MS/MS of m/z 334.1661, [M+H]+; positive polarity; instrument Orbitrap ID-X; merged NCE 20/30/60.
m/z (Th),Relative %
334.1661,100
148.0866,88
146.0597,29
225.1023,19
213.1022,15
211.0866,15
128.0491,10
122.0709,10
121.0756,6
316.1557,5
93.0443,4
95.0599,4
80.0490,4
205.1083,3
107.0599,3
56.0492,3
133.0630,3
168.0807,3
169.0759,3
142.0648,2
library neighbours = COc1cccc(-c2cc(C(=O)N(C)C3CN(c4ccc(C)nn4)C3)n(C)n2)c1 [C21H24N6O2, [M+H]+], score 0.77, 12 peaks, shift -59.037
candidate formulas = C19H19N5O (-0.4 ppm), C11H21ClFN9 (-1.3 ppm), C10H25ClFN5O4 (+2.7 ppm), C16H20FN5O2 (-3.8 ppm); 18 CHNOPSFCl formulas within 5 ppm
formula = C19H19N5O
precursor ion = C19H20N5O+
fragments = 225.1023 C14H13N2O+, 213.1022 C13H13N2O+, 148.0866 C8H10N3+
smiles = Cc1ccc(N2CC(N(C)C(=O)c3nccc4ccccc34)C2)nn1
